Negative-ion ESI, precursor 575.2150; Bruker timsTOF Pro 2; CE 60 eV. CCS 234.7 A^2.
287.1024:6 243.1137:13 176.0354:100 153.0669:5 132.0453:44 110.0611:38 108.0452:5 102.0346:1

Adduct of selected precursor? [2M-H]-
Which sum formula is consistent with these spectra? C15H16N2O4
Predicted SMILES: N#CC1(C(=O)NCc2cccc(C(=O)O)c2)CCOCC1
